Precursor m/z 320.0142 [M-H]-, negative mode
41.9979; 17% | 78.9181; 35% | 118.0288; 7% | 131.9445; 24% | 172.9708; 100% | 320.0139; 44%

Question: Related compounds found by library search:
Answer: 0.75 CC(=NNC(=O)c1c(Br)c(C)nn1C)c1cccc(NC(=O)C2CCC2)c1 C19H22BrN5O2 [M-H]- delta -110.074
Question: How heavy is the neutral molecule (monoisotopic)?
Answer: 321.0225
Question: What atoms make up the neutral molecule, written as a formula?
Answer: C12H12BrN5O
Question: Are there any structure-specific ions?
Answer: 78.9181 = bromide, 41.9979 = cyanate
Question: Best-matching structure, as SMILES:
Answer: Cc1nn(C)c(C(=O)NN=Cc2cccnc2)c1Br
Question: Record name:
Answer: 4-bromo-1,3-dimethyl-N'-(3-pyridinylmethylene)-1H-pyrazole-5-carbohydrazide
Question: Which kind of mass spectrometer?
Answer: Orbitrap ID-X
Question: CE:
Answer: NCE 30%
